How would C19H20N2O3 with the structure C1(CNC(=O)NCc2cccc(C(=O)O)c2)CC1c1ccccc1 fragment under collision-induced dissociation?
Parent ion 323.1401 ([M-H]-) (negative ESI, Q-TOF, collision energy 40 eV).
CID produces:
77.040 18
91.056 100
104.051 12
117.035 12
132.045 14
142.066 11
145.065 13
172.077 19
Collision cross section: 180.5
